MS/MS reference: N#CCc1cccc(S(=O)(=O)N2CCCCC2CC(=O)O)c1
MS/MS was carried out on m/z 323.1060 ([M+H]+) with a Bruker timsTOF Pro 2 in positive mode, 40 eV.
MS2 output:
productMz: [82.0658, 83.0737, 84.0806, 89.0395, 116.0507, 144.0562, 180.0125, 263.0850, 265.0803]
intensity: [3, 4, 2, 2, 100, 19, 27, 43, 3]
CCS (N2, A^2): 163.3
